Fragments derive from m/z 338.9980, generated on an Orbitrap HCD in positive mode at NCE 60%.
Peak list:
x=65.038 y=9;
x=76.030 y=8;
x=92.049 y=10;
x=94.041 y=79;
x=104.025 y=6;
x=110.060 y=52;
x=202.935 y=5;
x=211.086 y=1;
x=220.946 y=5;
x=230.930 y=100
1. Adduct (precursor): [M+H]+
2. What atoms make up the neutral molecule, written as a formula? C13H11IN2O
3. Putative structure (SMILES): Cc1cccnc1NC(=O)c1ccccc1I
